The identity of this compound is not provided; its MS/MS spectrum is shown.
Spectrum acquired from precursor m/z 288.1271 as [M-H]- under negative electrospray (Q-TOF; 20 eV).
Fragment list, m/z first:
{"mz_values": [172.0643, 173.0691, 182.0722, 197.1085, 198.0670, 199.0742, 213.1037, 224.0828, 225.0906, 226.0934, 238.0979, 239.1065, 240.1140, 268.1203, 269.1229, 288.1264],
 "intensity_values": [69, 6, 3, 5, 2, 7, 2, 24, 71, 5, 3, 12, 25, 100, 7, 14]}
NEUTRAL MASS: 289.1339
PRECURSOR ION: C14H15FN5O-
FRAGMENTS: 268.1203 C14H14N5O-
FORMULA: C14H16FN5O
RDBE: 9
GROUPS: amide, benzene ring, aryl fluoride
SMILES: CC(C)C(=O)Nc1cc(-n2nnnc2C2CC2)ccc1F
